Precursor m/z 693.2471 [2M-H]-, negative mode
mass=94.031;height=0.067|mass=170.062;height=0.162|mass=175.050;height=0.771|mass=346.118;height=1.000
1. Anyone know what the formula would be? C20H17N3O3
2. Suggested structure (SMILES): CNC(=O)c1cccc(NC(=O)c2cccc(Oc3ccncc3)c2)c1
3. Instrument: Bruker timsTOF Pro 2
4. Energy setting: 60 eV
5. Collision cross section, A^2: 262.1
